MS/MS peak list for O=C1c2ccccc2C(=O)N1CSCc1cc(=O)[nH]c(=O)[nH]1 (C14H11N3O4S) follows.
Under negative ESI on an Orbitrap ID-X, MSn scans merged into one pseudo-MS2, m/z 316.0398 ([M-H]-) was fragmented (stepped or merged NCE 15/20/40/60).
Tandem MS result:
# STRONG, >30%
41.9983; 125.0353; 255.0410
# MEDIUM, 5-30%
41.0031; 65.9985; 82.0298; 82.9960; 126.0019; 145.0295; 146.0246; 169.0076; 169.0295; 212.0353; 316.0404
# WEAK, <5%
40.0191; 113.0398; 141.0346; 155.9998; 170.0247
